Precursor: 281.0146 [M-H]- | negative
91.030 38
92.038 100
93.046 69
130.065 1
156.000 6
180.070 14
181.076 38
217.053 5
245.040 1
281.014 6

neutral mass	282.0230
formula	C12H11ClN2O2S
smiles	Cc1ccc(S(=O)(=O)Nc2cccnc2)c(Cl)c1
instrument	Bruker timsTOF Pro 2
collision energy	40 eV
ccs	159.1
